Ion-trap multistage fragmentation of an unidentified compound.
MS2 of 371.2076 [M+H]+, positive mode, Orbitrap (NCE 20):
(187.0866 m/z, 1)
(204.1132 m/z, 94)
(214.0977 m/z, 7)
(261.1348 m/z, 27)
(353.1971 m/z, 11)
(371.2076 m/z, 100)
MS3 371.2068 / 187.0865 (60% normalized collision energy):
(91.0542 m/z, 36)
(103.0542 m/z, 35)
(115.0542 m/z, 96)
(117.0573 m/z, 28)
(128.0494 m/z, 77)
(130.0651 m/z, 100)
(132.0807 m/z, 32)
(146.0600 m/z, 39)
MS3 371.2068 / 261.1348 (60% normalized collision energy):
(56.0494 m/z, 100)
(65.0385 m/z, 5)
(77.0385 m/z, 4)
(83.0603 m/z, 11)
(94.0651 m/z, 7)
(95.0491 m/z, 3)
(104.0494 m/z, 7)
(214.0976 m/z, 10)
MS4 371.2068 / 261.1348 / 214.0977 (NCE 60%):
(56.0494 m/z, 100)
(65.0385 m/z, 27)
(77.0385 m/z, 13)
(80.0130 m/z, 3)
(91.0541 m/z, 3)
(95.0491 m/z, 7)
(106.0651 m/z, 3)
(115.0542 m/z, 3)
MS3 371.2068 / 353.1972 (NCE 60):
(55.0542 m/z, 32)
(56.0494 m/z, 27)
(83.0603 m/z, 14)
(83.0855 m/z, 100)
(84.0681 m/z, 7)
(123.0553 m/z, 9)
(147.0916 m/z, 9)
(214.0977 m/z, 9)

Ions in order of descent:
C20H27N4O3+, minus C9H16N2O2 gives C11H11N2O+
C20H27N4O3+, minus C7H10O gives C13H17N4O2+, minus CH5NO gives C12H12N3O+
C20H27N4O3+, minus H2O gives C20H25N4O2+
Formula	C20H26N4O3
Smiles	Cc1c(NC(=O)CNC(=O)C2CCCCC2)c(=O)n(-c2ccccc2)n1C
